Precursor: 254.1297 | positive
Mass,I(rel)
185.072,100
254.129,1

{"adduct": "[M+H]+", "candidate_formulas": "C15H15N3O (+3.6 ppm), C7H19N5O3S (+6.2 ppm), C11H21ClFNO2 (-8.1 ppm), C8H12FN9 (+9.7 ppm), C12H19N3OS (-9.7 ppm); 12 CHNOPSFCl formulas within 10 ppm", "formula": "C15H15N3O", "fragments": "185.072 C11H9N2O+", "rdbe": "10", "groups": "amide; benzene ring; pyrazole; alkyne", "smiles": "C#CCN(C)C(=O)c1nn(-c2ccccc2)cc1C", "name": "N,4-dimethyl-1-phenyl-N-(prop-2-yn-1-yl)-1H-pyrazole-3-carboxamide", "instrument": "Bruker timsTOF Pro 2", "collision_energy": "20 eV", "ccs": "159.1"}
